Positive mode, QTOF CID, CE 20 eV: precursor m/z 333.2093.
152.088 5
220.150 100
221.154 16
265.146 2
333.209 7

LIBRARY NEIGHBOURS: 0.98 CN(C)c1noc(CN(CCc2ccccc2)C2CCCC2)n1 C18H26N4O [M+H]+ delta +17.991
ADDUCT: [M+H]+
FORMULA: C18H25FN4O
RDBE: 8
NAME: 5-({cyclopentyl[2-(3-fluorophenyl)ethyl]amino}methyl)-N,N-dimethyl-1,2,4-oxadiazol-3-amine
SMILES: CN(C)c1noc(CN(CCc2cccc(F)c2)C2CCCC2)n1
